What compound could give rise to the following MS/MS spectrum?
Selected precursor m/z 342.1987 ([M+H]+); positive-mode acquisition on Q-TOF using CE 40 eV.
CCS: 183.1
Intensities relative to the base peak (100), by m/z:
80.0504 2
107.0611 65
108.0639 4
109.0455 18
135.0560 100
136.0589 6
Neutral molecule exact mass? 341.1903. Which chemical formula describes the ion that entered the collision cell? C20H25FN3O+. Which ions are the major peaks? 135.0560 C7H7N2O+, 109.0455 C7H6F+. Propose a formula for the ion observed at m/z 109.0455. C7H6F+. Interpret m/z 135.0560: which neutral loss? C13H18FN. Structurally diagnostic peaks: 109.0455 = fluorobenzyl. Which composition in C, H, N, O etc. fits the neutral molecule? C20H24FN3O. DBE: 10. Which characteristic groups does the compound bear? amide; benzene ring; pyrimidine; aryl fluoride. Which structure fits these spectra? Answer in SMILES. O=C(CCc1ccncn1)N(Cc1ccccc1F)C1CCCCC1.
